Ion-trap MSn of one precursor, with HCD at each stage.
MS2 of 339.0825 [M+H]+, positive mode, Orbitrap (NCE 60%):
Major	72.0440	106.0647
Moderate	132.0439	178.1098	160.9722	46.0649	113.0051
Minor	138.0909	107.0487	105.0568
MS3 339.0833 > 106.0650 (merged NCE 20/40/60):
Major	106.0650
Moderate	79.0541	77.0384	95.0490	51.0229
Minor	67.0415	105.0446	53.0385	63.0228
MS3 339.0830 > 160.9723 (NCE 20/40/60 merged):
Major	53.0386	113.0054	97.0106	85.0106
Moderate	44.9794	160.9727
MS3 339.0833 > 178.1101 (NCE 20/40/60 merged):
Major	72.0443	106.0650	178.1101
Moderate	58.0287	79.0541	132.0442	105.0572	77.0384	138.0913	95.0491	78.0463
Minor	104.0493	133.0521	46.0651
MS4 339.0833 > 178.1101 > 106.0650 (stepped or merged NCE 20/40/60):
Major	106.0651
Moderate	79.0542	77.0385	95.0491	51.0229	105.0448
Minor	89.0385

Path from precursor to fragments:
C15H19N2O3S2+ -(C8H11NO3S2)-> C7H8N+
C15H19N2O3S2+ -(C10H14N2O)-> C5H5O2S2+
C15H19N2O3S2+ -(C5H5O2S2)-> C10H14N2O+ -(C3H6NO)-> C7H8N+
Which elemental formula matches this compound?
C15H18N2O3S2
Write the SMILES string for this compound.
Cc1ccc(S(=O)(=O)Nc2ccc(CC(=O)N(C)C)cc2)s1
